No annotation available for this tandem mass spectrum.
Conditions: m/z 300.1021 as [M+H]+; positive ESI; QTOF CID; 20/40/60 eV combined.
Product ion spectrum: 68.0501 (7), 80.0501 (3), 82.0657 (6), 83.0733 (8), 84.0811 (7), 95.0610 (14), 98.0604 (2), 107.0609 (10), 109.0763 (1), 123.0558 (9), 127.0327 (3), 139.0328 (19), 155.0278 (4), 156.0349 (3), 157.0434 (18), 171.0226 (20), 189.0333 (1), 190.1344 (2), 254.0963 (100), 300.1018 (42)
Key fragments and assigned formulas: 254.0963 C11H16N3O2S+; 171.0226 C6H7N2O2S+; 107.0609 C6H7N2+; 95.0610 C5H7N2+; 83.0733 C5H9N+. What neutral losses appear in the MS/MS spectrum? CH2O2 (formic acid (or H2O + CO)) to 254.0963. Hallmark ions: 84.0811 = tetrahydropyridinium (piperidine type). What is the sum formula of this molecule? C12H17N3O4S. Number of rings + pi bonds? 6. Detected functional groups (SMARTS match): carboxylic acid, sulfonamide, piperidine, imidazole. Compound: 1-{5H,6H,7H-pyrrolo[1,2-a]imidazole-3-sulfonyl}piperidine-2-carboxylic acid. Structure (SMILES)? O=C(O)C1CCCCN1S(=O)(=O)c1cnc2n1CCC2.
